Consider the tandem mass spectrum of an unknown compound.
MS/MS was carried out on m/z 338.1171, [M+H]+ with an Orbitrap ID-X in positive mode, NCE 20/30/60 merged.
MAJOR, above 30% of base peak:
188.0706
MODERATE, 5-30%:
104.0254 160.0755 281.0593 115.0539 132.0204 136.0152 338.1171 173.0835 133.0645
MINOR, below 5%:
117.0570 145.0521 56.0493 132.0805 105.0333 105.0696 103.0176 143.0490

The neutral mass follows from [M+H]+ as 338.1171 - 1.0073 = 337.1098 Da.
There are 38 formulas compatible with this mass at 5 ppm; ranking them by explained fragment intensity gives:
C15H19N3O4S +0.6 ppm, 100%
C13H13F2N7O2 -0.2 ppm, 97%
C23H15NO2 -1.4 ppm, 97%
C14H17FN5O2P -1.7 ppm, 97%
C15H17ClFN5O -2.2 ppm, 97%
Fragment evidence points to C15H19N3O4S; deviation +0.6 ppm, 8 rings plus double bonds.
Going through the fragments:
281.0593 C12H13N2O4S+, loss of C3H7N
188.0706 C11H10NO2+, loss of C4H10N2O2S
173.0835 C11H11NO+, loss of C4H9N2O3S
160.0755 C10H10NO+, loss of C5H10N2O3S
117.0570 C8H7N+, loss of C7H13N2O4S
Fragments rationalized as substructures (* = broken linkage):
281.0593 *C(=O)c1ccc(C(=O)N2CCC(S(N)(=O)=O)C2)cc1
188.0706 *C(=O)c1ccc(C(=O)NC2CC2)cc1
173.0835 *c1ccc(C(=O)N2CCC(*)C2)cc1
160.0755 *c1ccc(C(=O)NC2CC2)cc1
Solution: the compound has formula C15H19N3O4S and SMILES NS(=O)(=O)C1CCN(C(=O)c2ccc(C(=O)NC3CC3)cc2)C1.
